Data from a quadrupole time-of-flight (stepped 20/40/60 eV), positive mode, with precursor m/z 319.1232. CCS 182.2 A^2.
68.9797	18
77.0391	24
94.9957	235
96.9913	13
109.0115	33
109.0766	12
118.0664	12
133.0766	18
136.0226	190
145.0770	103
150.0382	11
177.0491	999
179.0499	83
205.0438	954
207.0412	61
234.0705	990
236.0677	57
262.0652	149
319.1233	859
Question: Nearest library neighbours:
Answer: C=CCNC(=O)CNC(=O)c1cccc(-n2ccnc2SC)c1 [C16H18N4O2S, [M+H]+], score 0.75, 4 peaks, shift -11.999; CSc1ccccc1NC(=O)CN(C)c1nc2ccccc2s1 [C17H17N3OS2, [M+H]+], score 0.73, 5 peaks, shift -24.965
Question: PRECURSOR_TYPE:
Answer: [M+H]+
Question: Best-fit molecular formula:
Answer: C15H18N4O2S
Question: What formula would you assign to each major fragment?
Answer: 234.0705 C11H12N3OS+; 205.0438 C10H9N2OS+; 177.0491 C9H9N2S+
Question: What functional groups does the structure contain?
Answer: amide, thiophene, pyrimidine
Question: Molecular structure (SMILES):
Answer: Cc1nc(C)c2c(C)c(C(=O)NCC(=O)NC3CC3)sc2n1
